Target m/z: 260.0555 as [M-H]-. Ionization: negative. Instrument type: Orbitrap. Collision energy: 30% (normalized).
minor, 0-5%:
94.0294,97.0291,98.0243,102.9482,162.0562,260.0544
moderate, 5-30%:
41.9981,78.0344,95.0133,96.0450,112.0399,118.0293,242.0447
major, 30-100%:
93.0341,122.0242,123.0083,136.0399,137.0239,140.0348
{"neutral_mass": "261.0637", "candidate_formulas": "C7H12N5O4P (+0.3 ppm), C13H11NO5 (-3.6 ppm), C7H16ClNO7 (+4.8 ppm); 10 CHNOPSFCl formulas within 5 ppm", "formula": "C13H11NO5", "diagnostic_ions": "41.9981 = cyanate", "smiles": "O=C(NC1=CC(=O)C2OC2C1O)c1ccccc1O", "name": "(+)-DHMEQ"}
